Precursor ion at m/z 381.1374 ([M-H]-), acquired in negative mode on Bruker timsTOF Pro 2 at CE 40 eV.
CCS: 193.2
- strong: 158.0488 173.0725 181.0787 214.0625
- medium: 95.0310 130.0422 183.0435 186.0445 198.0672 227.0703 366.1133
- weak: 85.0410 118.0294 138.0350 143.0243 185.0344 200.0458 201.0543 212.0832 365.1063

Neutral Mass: 382.1441
Candidate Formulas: C20H19FN4O3 (+1.5 ppm), C8H19F5N10S (+3.1 ppm), C18H18F4N4O (+7.9 ppm); 116 CHNOPSFCl formulas within 10 ppm
Formula: C20H19FN4O3
Smiles: COc1ccc(-c2n[nH]cc2C(=O)NCCNC(=O)c2ccc(F)cc2)cc1
